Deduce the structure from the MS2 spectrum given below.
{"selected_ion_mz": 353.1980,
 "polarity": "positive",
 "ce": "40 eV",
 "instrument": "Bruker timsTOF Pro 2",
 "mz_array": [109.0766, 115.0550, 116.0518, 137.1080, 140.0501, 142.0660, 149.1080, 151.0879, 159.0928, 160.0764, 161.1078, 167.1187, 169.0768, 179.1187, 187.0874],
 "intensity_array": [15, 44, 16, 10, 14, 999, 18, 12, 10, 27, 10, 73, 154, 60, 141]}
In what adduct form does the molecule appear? [M+H]+. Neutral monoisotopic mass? 352.1899. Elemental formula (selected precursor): C20H25N4O2+. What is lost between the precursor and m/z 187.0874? C9H14N2O. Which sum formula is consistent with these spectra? C20H24N4O2. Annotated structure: CCn1cc(C2OCCC2CNc2nc3ccccc3cc2CO)cn1.
